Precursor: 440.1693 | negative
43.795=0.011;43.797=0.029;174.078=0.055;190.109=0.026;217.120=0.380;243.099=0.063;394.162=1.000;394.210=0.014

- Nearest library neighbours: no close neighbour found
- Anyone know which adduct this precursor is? [M+HCOO]-
- Candidate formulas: C19H21N7O3 (+1.3 ppm), C18H31ClFNO3S (+3.5 ppm), C18H25N3O7 (+4.7 ppm); 45 CHNOPSFCl formulas within 5 ppm
- From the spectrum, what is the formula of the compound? C19H21N7O3
- Functional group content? urea, benzene ring, piperazine
- Compound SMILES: Cc1nnc2cc(N3CCN(C(=O)Nc4ccc5c(c4)OCCO5)CC3)cnn12
- Compound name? N-(2,3-DIHYDRO-1,4-BENZODIOXIN-6-YL)-4-{3-METHYL-[1,2,4]TRIAZOLO[4,3-B]PYRIDAZIN-7-YL}PIPERAZINE-1-CARBOXAMIDE
- Instrument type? Orbitrap ID-X
- CE: NCE 15%
